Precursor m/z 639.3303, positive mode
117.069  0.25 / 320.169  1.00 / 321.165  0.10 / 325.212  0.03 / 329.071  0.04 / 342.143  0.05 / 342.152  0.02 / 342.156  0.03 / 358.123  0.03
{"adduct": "[2M+H]+", "formula": "C18H25NO2S", "fragments": "320.169 C18H26NO2S+, 117.069 C9H9+", "rdbe": "7", "groups": "amide, benzene ring", "smiles": "CC(C(=O)NC1CCCCC1)S(=O)CC=Cc1ccccc1", "instrument": "Bruker timsTOF Pro 2", "collision_energy": "20 eV"}
